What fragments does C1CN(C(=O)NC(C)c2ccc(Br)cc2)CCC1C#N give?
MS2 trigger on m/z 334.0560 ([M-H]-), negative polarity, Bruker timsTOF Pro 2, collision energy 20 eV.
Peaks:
78.919 <8> [Br-]  107.060 <4> [C6H7N2-]  109.076 <10> [C6H9N2-]  154.948 <3> [C6H4Br-]  195.976 <3> [C8H7BrN-]  223.970 <84> [C9H7BrNO-]  334.057 <100> [C15H17BrN3O-]
